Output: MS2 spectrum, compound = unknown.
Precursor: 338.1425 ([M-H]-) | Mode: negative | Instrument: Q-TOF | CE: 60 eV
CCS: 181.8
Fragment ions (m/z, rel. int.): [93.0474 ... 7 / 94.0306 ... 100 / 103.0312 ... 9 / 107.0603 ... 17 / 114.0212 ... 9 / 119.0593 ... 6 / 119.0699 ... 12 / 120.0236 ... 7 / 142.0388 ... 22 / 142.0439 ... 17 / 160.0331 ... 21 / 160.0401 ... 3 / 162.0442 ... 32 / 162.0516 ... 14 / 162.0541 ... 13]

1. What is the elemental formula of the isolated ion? C18H17FN5O-
2. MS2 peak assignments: 142.0388 C8H4N3-, 119.0593 C7H7N2-, 107.0603 C6H7N2-
3. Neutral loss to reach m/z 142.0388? C10H13FN2O
4. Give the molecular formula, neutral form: C18H18FN5O
5. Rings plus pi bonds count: 12
6. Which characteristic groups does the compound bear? aniline nitrogen; benzene ring; pyridine; morpholine; pyrimidine; aryl fluoride
7. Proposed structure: Fc1cccc2c(NCc3cccnc3N3CCOCC3)ncnc12
